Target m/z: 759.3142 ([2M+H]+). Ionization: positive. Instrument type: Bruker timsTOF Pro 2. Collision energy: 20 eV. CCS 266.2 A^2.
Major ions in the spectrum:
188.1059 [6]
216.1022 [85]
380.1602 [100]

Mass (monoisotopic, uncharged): 379.1532. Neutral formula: C21H21N3O4. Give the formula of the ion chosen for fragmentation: C42H43N6O8+. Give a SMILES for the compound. Cn1c(=O)oc2cc(NC(=O)C3CCCN3C(=O)Cc3ccccc3)ccc21. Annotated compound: N-(3-methyl-2-oxo-2,3-dihydro-1,3-benzoxazol-6-yl)-1-(2-phenylacetyl)pyrrolidine-2-carboxamide.
